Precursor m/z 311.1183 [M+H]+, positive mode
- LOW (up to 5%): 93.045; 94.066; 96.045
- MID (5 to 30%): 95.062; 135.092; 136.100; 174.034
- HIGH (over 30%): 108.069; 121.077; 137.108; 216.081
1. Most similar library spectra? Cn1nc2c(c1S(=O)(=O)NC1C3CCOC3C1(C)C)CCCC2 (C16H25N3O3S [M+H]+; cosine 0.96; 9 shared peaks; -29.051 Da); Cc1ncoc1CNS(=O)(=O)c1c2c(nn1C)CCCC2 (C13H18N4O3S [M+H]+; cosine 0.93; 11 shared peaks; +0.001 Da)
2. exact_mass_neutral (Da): 310.1100
3. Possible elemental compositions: C21H14N2O (+1.3 ppm), C13H18N4O3S (+3.4 ppm), C14H11FN8 (+6.3 ppm), C10H22N4O3S2 (-7.4 ppm), C14H19N2O4P (+9.0 ppm); 47 CHNOPSFCl formulas within 10 ppm
4. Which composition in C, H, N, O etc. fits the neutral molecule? C13H18N4O3S
5. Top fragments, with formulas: 216.081 C8H14N3O2S+, 137.108 C8H13N2+, 136.100 C8H12N2+, 121.077 C7H9N2+, 108.069 C6H8N2+
6. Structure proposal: Cc1oncc1CNS(=O)(=O)c1c2c(nn1C)CCCC2
7. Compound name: 2-methyl-N-[(5-methyl-1,2-oxazol-4-yl)methyl]-4,5,6,7-tetrahydro-2H-indazole-3-sulfonamide
8. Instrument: Bruker timsTOF Pro 2
9. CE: 40 eV
10. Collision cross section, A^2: 162.4
